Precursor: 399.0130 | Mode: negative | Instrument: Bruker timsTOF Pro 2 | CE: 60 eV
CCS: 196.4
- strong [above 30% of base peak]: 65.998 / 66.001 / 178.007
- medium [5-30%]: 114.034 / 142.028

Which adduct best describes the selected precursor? [M-H]-
Formula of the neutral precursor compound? C18H10ClFN4O2S
Suggested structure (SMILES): O=C(Nc1nc(-c2ccc(F)cc2)ns1)c1cc(-c2ccccc2Cl)on1
